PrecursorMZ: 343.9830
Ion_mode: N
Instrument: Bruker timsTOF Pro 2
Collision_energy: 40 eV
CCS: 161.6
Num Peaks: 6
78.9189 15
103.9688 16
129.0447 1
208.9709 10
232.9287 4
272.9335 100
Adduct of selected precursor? [M-H]-
Which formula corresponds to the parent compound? C10H12BrN5O2S
Can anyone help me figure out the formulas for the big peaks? 232.9287 C7H6BrO2S-, 78.9189 Br-
Substructure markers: 78.9189 = bromide
Compound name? 3-bromo-2-methyl-N-[(2-methyl-2H-1,2,3,4-tetrazol-5-yl)methyl]benzene-1-sulfonamide
Compound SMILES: Cc1c(Br)cccc1S(=O)(=O)NCc1nnn(C)n1
